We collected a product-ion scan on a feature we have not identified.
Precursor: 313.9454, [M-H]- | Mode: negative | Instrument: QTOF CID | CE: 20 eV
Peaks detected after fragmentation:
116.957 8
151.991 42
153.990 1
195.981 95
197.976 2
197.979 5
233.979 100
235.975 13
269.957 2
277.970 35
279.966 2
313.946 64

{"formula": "C12H7Cl2NO3S", "smiles": "C(=O)(O)c1ccc(Cl)c(NC(=O)c2ccc(Cl)s2)c1", "name": "4-chloro-3-(5-chlorothiophene-2-amido)benzoic acid"}
